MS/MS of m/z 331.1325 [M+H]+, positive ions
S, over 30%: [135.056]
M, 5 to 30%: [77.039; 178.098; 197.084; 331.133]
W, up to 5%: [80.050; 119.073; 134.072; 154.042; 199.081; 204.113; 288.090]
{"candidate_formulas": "C14H19F5O3 (-0.6 ppm), C13H20FN4O3P (-1.5 ppm), C17H19ClN4O (+1.5 ppm), C12H21F3N2O3S (+8.3 ppm); 64 CHNOPSFCl formulas within 10 ppm", "formula": "C17H19ClN4O", "fragments": "178.098 C9H12N3O+, 135.056 C7H7N2O+, 77.039 C6H5+", "diagnostic_ions": "77.039 = phenyl", "smiles": "O=C(c1n[nH]c2c1CCC2)N1CCN(c2ccc(Cl)cc2)CC1", "instrument": "Bruker timsTOF Pro 2", "collision_energy": "20/40/60 eV combined", "ccs": "182.6"}
